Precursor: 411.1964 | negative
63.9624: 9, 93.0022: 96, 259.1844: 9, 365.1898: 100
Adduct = [M+HCOO]-
Formula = C19H30N2O3S
Smiles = CCCS(=O)(=O)C(C)C(=O)NCc1ccc(CN2CCCCC2)cc1
Name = N-({4-[(piperidin-1-yl)methyl]phenyl}methyl)-2-(propane-1-sulfonyl)propanamide
Instrument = Bruker timsTOF Pro 2
Collision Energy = 20/40/60 eV combined
Ccs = 203.7
